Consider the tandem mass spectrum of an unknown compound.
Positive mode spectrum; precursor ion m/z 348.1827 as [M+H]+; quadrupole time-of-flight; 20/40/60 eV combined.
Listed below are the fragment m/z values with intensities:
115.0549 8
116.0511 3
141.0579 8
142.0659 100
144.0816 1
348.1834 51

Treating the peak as [M+H]+ leaves a neutral of 348.1827 - 1.0073 = 347.1754 Da.
Taking C20H21N5O from the 39 candidates at 10 ppm (+2.3 ppm error, RDBE 13).
Here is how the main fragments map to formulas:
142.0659 C10H8N+, loss of C10H14N4O
141.0579 C10H7N+, loss of C10H15N4O
Substructure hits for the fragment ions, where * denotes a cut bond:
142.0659 *Cc1cccc2cccnc12
141.0579 *Cc1cccc2cccnc12
Candidate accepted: Cc1cnc(C(=O)N2CCN(Cc3cccc4cccnc34)CC2)cn1, C20H21N5O.
